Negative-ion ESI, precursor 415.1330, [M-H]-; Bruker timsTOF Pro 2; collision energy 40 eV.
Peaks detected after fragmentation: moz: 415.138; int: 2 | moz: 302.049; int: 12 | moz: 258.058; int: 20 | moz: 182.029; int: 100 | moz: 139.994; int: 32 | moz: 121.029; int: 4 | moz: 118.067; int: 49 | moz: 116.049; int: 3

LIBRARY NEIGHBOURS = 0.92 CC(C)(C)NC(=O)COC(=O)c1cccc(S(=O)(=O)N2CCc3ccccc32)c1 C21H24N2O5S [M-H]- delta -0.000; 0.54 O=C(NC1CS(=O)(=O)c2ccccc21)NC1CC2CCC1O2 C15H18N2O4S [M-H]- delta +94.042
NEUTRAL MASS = 416.1406
CANDIDATE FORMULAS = C21H24N2O5S (-0.8 ppm), C14H21F5N6OS (-3.6 ppm), C24H20N2O5 (+7.3 ppm), C13H27Cl2FN8S (-9.1 ppm); 193 CHNOPSFCl formulas within 10 ppm
FORMULA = C21H24N2O5S
SMILES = CC(C)CNC(=O)COC(=O)c1cccc(S(=O)(=O)N2CCc3ccccc32)c1
NAME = [(2-methylpropyl)carbamoyl]methyl 3-(2,3-dihydro-1H-indole-1-sulfonyl)benzoate
